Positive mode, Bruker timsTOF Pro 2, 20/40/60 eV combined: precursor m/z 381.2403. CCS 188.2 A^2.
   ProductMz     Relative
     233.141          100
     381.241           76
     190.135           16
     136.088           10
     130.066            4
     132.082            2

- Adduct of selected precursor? [M+H]+
- Calculate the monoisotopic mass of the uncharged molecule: 380.2325
- Formula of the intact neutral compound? C21H28N6O
- MS2 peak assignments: 233.141 C12H17N4O+; 190.135 C11H16N3+; 136.088 C7H10N3+; 130.066 C9H8N+
- Give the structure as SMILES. Cc1cc(N2CCC(NC(=O)N3CCCC3c3ccncc3)CC2)nc(C)n1
